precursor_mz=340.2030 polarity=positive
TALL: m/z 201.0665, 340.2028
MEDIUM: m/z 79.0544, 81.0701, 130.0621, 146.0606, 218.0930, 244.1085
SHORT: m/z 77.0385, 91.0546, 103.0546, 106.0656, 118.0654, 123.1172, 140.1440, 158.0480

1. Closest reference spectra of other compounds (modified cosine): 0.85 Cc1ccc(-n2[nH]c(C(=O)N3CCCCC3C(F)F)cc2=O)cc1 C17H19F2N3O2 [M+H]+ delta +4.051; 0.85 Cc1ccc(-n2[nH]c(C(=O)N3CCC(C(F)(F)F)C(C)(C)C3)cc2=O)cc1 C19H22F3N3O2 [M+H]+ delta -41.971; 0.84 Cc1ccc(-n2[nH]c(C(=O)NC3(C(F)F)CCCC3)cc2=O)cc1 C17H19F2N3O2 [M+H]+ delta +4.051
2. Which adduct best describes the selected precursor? [M+H]+
3. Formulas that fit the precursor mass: C15H28F3N3S (+0.4 ppm), C12H27ClFN7O (+2.2 ppm), C20H25N3O2 (+3.1 ppm); 27 CHNOPSFCl formulas within 10 ppm
4. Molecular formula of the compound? C20H25N3O2
5. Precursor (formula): C20H26N3O2+
6. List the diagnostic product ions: 77.0385 = phenyl
7. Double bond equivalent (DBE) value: 10
8. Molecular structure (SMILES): Cc1ccc(-n2[nH]c(C(=O)N3C(C)CC4CCCCC43)cc2=O)cc1
9. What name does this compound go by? 5-(2-methyl-octahydro-1H-indole-1-carbonyl)-2-(4-methylphenyl)-2,3-dihydro-1H-pyrazol-3-one
10. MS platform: Bruker timsTOF Pro 2
11. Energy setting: 20/40/60 eV combined
12. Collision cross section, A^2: 186.8
